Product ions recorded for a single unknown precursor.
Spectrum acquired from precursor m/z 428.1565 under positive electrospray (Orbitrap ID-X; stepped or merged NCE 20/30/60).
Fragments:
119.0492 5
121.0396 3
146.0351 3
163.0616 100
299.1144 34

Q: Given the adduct [M+H]+, what is the neutral mass? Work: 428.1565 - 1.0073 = 427.1492 Da.
Entry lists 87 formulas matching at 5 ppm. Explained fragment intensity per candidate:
C20H21N5O6 +0.1 ppm, 100%
C18H23F2N5O3S +0.6 ppm, 100%
C20H29NO5S2 +1.2 ppm, 96%
C15H24F3N5O4S -2.1 ppm, 98%
Rather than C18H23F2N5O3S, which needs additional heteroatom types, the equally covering C20H21N5O6 is selected (+0.1 ppm, RDBE 13).
Fragment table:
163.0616 C7H7N4O+, loss of C13H15NO5
119.0492 C8H7O+, loss of C12H15N5O5
Likely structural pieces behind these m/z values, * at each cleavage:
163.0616 *Cc1c[nH]c2[nH]c(N)nc(=O)c12
119.0492 *Cc1ccc(C(*)=O)cc1
Classification: Organic acids and derivatives > Carboxylic acids and derivatives > Amino acids, peptides, and analogues
Confirmed: Nc1nc(=O)c2c(CCc3ccc(C(=O)NC(CCC(=O)O)C(=O)O)cc3)c[nH]c2[nH]1 (C20H21N5O6).
